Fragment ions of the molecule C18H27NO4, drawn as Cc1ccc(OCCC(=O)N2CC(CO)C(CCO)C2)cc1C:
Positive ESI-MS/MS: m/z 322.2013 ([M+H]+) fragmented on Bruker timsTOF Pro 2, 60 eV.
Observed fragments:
105.0706:999[C8H9+] 79.0547:744[C6H7+] 81.0704:644[C6H9+] 77.0388:561[C6H5+] 91.0546:488[C7H7+] 110.0968:241[C7H12N+] 82.0655:195[C5H8N+] 146.1180:177[C7H16NO2+]
CCS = 186.4
